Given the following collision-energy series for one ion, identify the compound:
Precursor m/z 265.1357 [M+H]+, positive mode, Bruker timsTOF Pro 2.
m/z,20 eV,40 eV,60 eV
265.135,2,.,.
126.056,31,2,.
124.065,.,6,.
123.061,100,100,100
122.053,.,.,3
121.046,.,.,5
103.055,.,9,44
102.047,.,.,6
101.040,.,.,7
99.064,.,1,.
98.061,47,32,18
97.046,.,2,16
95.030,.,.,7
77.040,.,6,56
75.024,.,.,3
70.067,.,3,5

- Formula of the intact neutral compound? C14H17FN2O2
- What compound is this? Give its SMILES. Cc1cc(CNC(=O)CN2CCCC2=O)ccc1F
